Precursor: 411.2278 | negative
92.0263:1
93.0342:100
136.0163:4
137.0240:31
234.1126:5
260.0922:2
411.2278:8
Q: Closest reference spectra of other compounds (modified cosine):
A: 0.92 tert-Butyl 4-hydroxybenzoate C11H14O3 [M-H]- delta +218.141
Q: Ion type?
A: [M-H]-
Q: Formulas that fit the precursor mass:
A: C19H32F4N2O3 (+0.4 ppm), C24H35ClF2O (+1.5 ppm), C24H32N2O4 (-2.7 ppm), C20H28N8O2 (+3.8 ppm); 34 CHNOPSFCl formulas within 5 ppm
Q: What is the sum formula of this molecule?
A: C24H32N2O4
Q: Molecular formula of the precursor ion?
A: C24H31N2O4-
Q: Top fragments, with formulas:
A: 234.1126 C13H16NO3-, 137.0240 C7H5O3-, 136.0163 C7H4O3-, 93.0342 C6H5O-
Q: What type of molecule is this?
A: Benzenoids > Benzene and substituted derivatives > Benzoic acids and derivatives
Q: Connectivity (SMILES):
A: O=C(NC1CCC(Oc2ccc(C(=O)O)cc2)CC1)NC12CC3CC(CC(C3)C1)C2
Q: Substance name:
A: trans-AUCB
Q: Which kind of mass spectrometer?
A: Orbitrap ID-X
Q: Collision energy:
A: 45% (normalized)
